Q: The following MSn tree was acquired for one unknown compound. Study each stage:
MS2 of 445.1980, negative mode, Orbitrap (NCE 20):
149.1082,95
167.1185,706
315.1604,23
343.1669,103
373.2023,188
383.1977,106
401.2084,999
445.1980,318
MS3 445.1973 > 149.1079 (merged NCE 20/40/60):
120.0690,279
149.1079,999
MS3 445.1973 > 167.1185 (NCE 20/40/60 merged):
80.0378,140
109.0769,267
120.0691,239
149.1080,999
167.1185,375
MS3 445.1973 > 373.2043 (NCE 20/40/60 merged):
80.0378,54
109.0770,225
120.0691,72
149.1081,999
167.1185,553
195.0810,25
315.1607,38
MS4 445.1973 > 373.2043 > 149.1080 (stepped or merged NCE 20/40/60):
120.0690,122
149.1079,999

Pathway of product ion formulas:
C24H25N6O3- -(C15H12N4O3)-> C9H13N2-
C24H25N6O3- -(C15H10N4O2)-> C9H15N2O-
adduct: [M-H]-
formula: C24H26N6O3
class: Benzene and substituted derivatives / Biphenyls and derivatives
smiles: CCCc1nc(C(C)(C)O)c(C(=O)O)n1Cc1ccc(-c2ccccc2-c2nn[nH]n2)cc1
name: Olmesartan
